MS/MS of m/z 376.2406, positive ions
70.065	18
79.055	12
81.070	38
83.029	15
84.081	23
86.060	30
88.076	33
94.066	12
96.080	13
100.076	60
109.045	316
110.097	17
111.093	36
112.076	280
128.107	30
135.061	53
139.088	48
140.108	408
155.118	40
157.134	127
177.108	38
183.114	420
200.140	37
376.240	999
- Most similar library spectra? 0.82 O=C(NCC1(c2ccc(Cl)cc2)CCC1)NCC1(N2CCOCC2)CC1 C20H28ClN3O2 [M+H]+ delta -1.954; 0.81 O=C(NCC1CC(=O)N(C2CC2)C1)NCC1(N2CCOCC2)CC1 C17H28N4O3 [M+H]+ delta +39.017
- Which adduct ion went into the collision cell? [M+H]+
- Which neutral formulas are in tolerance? C16H33F4N3S (+0.5 ppm), C21H30FN3O2 (+3.0 ppm), C10H30FN9O5 (-5.5 ppm), C17H33N3O6 (-9.6 ppm); 31 CHNOPSFCl formulas within 10 ppm
- So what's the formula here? C21H30FN3O2
- Precursor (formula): C21H31FN3O2+
- Is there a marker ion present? 109.045 = fluorobenzyl; 100.076 = methylene-morpholinium
- Which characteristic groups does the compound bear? tertiary amine; urea; benzene ring; morpholine; aryl fluoride
- What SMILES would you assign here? O=C(NCC1(N2CCOCC2)CC1)NC(c1cccc(F)c1)C1CCCC1
- State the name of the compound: 1-[cyclopentyl(3-fluorophenyl)methyl]-3-{[1-(morpholin-4-yl)cyclopropyl]methyl}urea
- Instrument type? Bruker timsTOF Pro 2
- Which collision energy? stepped 20/40/60 eV
- CCS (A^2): 191.9
